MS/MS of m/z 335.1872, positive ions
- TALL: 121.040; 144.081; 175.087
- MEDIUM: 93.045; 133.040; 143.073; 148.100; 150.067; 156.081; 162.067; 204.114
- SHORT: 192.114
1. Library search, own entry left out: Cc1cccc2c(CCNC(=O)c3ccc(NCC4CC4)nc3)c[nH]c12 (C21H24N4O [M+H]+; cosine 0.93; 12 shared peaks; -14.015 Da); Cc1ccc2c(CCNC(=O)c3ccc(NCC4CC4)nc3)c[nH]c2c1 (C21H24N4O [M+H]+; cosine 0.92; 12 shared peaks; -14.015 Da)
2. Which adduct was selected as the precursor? [M+H]+
3. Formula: C20H22N4O
4. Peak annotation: 204.114 C11H14N3O+; 175.087 C10H11N2O+; 150.067 C7H8N3O+; 148.100 C9H12N2+; 144.081 C10H10N+; 133.040 C7H5N2O+; 121.040 C6H5N2O+; 93.045 C5H5N2+
5. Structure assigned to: 6-[(cyclopropylmethyl)amino]-N-[2-(1H-indol-3-yl)ethyl]pyridine-3-carboxamide
6. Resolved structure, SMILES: O=C(NCCc1c[nH]c2ccccc12)c1ccc(NCC2CC2)nc1
7. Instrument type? Bruker timsTOF Pro 2
8. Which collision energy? 40 eV
9. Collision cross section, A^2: 183.3
